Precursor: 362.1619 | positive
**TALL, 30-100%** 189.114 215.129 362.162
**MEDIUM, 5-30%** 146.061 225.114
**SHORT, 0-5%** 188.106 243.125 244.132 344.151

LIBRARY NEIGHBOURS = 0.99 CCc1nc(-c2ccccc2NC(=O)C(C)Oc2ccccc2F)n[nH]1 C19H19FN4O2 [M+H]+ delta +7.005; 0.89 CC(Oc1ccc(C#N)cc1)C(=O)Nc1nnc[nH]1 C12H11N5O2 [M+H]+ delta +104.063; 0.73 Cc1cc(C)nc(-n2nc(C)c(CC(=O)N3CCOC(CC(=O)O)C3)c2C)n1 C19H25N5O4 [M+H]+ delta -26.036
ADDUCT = [M+H]+
FORMULA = C20H19N5O2
FRAGMENTS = 225.114 C13H13N4+; 215.129 C12H15N4+; 189.114 C10H13N4+; 146.061 C9H8NO+
RDBE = 14
SMILES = CCc1n[nH]c(-c2ccccc2NC(=O)C(C)Oc2ccc(C#N)cc2)n1
INSTRUMENT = Bruker timsTOF Pro 2
COLLISION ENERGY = 20 eV
CCS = 186.1
